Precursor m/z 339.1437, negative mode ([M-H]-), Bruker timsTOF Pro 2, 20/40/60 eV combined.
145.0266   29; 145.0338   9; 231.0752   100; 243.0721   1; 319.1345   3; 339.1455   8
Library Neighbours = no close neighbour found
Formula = C16H19F3N4O
Fragments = 231.0752 C10H10F3N2O-, 145.0266 C7H4F3-
Rdbe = 8
Groups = urea, benzene ring, pyrazole, trifluoromethyl
Smiles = CC(NC(=O)NCCc1ccnn1C)c1ccc(C(F)(F)F)cc1
Name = 3-[2-(1-methyl-1H-pyrazol-5-yl)ethyl]-1-[(1R)-1-[4-(trifluoromethyl)phenyl]ethyl]urea
